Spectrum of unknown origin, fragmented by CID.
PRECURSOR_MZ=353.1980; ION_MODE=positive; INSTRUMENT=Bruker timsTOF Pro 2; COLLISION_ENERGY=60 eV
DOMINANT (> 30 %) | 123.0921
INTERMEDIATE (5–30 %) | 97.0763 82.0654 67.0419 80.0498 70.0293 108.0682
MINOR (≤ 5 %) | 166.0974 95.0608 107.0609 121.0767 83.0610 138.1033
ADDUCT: [M+H]+
FORMULA: C20H24N4O2
SMILES: Cn1ncc(C(C)NC(=O)NCCOc2ccc3ccccc3c2)c1C
